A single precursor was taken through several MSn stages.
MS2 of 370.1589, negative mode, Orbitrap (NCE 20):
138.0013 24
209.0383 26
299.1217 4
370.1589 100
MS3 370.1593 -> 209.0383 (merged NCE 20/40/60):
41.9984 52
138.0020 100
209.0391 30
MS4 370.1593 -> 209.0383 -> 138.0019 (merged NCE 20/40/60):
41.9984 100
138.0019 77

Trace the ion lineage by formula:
C20H24N3O2S- -(C11H15N)-> C9H9N2O2S- -(C3H5NO)-> C6H4NOS-
Question: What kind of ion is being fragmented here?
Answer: [M-H]-
Question: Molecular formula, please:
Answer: C20H25N3O2S
Question: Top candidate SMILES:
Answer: CCNC(=O)c1cc(NC(=O)N2CCCC2c2cccc(C)c2)c(C)s1
